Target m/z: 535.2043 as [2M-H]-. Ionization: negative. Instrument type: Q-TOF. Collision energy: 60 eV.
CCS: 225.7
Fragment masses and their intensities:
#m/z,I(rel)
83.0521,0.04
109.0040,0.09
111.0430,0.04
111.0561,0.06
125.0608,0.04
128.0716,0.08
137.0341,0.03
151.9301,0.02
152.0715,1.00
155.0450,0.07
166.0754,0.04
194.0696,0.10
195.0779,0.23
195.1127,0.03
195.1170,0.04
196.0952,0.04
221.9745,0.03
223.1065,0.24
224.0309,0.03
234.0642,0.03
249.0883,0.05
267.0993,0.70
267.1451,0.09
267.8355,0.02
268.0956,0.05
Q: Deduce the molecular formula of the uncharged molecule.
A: C12H16N2O5
Q: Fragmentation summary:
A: 267.0993 C12H15N2O5-, 195.0779 C9H11N2O3-, 194.0696 C9H10N2O3-, 152.0715 C8H10NO2-, 109.0040 C4HN2O2-
Q: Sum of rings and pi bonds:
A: 6
Q: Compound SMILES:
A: CC(NC(=O)c1coc(C2CCOCC2)n1)C(=O)O
